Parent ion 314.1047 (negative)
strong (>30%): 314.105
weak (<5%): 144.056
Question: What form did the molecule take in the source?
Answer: [M-H]-
Question: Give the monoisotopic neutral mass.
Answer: 315.1120
Question: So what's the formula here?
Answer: C18H13N5O
Question: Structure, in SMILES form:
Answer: O=C(Nc1cccc2ncccc12)c1ccc(-n2cccn2)nc1
Question: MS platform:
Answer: Orbitrap ID-X
Question: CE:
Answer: 20% (normalized)
